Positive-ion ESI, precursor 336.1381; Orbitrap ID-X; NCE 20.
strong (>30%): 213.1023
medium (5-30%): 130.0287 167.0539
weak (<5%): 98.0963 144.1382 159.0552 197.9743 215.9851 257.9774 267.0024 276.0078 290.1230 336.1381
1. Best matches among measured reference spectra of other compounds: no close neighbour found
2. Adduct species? [M+H]+
3. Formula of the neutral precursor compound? C16H21N3O3S
4. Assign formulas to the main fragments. 213.1023 C13H13N2O+; 130.0287 C8H4NO+
5. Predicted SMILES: C(#N)c1cccc(C(=O)N2CCC(N(C)S(=O)(=O)CC)CC2)c1
